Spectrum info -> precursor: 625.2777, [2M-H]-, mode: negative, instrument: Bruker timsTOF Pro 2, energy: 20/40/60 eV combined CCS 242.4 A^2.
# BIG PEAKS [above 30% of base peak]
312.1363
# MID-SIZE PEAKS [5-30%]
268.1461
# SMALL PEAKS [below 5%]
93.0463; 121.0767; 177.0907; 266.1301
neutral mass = 313.1426
formula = C17H19N3O3
fragments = 312.1363 C17H18N3O3-; 268.1461 C16H18N3O-; 121.0767 C7H9N2-
smiles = C(=O)(NC(Cc1ccccc1)C(=O)O)c1cncnc1C(C)C
name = 3-phenyl-2-{[4-(propan-2-yl)pyrimidin-5-yl]formamido}propanoic acid
